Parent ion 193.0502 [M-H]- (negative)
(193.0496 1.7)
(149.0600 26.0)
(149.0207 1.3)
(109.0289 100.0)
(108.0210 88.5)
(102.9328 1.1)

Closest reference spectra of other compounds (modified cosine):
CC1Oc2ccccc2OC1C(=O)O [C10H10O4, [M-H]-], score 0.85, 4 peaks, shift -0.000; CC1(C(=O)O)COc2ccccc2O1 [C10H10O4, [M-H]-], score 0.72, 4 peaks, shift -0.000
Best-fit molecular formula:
C10H10O4
Which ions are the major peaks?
149.0600 C9H9O2-; 109.0289 C6H5O2-; 108.0210 C6H4O2-
Neutral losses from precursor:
CO2 (carbon dioxide) to 149.0600
Which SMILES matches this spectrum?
O=C(O)CC1COc2ccccc2O1
Instrument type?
Orbitrap ID-X
Collision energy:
NCE 15
